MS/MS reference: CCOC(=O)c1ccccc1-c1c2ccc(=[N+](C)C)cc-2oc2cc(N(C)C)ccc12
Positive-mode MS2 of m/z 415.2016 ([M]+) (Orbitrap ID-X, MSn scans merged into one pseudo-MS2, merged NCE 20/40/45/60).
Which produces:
65.0386:27 91.0542:61 95.0491:10 119.0854:75 355.1078:42 371.1393:77 387.1706:97 415.2021:100
